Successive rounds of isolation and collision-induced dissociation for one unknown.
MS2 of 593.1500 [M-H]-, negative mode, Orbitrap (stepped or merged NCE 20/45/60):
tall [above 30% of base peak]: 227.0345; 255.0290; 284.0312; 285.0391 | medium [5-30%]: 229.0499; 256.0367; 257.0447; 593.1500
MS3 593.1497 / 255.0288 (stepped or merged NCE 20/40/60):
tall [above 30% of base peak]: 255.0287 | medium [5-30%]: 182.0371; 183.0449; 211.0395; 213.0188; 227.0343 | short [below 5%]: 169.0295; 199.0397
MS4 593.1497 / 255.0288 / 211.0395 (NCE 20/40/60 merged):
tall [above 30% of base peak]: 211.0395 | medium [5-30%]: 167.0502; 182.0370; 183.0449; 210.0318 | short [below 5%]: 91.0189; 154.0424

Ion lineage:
C27H29O15-, minus C13H22O10 gives C14H7O5-, minus CO2 gives C13H7O3-
formula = C27H30O15
smiles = CC1OC(OC2C(O)C(CO)OC(Oc3c(-c4ccc(O)cc4)oc4cc(O)cc(O)c4c3=O)C2O)C(O)C(O)C1O
name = 3''-O-L-Rhamnopyranosylastragalin
reported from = Peltophorum pterocarpum, Justicia laevilinguis, Justicia comata, among others
